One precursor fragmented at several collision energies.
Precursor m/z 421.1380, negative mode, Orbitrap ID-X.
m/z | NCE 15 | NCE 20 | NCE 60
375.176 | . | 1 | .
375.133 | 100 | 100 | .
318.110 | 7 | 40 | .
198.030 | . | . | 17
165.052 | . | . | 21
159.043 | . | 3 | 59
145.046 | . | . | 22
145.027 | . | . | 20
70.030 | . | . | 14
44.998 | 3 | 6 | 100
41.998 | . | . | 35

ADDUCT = [M+HCOO]-
FRAGMENTS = 375.133 C20H18F3N2O2-; 198.030 C10H5F3O-; 165.052 C10H7F2-; 159.043 C8H6F3-; 145.046 C10H6F-; 145.027 C7H4F3-; 70.030 C3H4NO-; 41.998 CNO-
FORMULA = C20H19F3N2O2
SMILES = CNC(=O)C(NC(=O)C1CC1c1ccc(C(F)(F)F)cc1)c1ccccc1
